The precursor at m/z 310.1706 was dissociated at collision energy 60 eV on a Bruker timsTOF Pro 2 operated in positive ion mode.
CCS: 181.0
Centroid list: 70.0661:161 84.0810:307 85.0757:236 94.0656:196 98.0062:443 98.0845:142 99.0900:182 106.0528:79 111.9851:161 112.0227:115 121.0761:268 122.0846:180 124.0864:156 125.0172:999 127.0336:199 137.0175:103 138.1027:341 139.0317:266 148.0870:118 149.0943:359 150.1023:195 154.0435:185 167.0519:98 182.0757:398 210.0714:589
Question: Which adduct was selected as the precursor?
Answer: [M+H]+
Question: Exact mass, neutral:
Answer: 309.1623
Question: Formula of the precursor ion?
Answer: C14H24N5OS+
Question: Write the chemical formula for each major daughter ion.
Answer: 210.0714 C9H12N3OS+; 182.0757 C8H12N3S+; 139.0317 C6H7N2S+; 127.0336 C5H7N2S+; 125.0172 C5H5N2S+; 94.0656 C6H8N+; 85.0757 C4H9N2+; 84.0810 C5H10N+
Question: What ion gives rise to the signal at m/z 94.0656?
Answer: C6H8N+
Question: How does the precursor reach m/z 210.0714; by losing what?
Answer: C5H12N2
Question: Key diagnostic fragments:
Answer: 84.0810 = tetrahydropyridinium (piperidine type)
Question: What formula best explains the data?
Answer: C14H23N5OS
Question: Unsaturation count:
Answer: 6
Question: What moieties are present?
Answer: amide, secondary amine, tertiary amine, aniline nitrogen, piperidine, piperazine, thiazole
Question: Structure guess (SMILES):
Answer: CN1CCN(c2ncc(C(=O)NC3CCCNC3)s2)CC1
